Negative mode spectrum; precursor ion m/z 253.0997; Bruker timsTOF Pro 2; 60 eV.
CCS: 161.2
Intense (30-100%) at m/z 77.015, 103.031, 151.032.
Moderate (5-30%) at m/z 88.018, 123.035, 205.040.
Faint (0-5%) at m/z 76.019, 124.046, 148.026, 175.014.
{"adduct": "[M-H]-", "formula": "C12H15FN2O3", "smiles": "c1(F)cc(NC(=O)C(C)C)ccc1NC(=O)OC", "name": "methyl N-[2-fluoro-4-(2-methylpropanamido)phenyl]carbamate"}
